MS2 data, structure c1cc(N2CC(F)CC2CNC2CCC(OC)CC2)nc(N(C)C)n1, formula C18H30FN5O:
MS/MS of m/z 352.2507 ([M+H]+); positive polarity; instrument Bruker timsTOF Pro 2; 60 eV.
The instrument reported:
223.136 57
203.130 100
201.114 10
188.106 10
187.099 10
180.094 12
177.114 15
162.092 10
161.085 8
160.087 11
122.072 93
107.049 8
106.066 9
95.061 28
81.071 11
79.055 8
Collision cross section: 180.3
